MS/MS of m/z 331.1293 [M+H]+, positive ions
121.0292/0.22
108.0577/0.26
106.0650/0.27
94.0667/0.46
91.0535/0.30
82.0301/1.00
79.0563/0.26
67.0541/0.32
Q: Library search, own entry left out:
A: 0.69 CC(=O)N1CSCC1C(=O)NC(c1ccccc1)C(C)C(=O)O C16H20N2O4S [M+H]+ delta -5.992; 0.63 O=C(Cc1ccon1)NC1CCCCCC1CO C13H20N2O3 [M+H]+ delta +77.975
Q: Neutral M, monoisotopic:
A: 330.1216
Q: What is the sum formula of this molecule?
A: C17H18N2O5
Q: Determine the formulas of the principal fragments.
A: 106.0650 C7H8N+; 94.0667 C6H8N+; 91.0535 C7H7+; 82.0301 C4H4NO+; 67.0541 C5H7+
Q: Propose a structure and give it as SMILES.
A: Cc1cc(C2(NC(=O)c3cccc(C(=O)O)c3)CCOCC2)on1
Q: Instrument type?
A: Bruker timsTOF Pro 2
Q: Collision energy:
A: 60 eV
Q: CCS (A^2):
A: 240.1
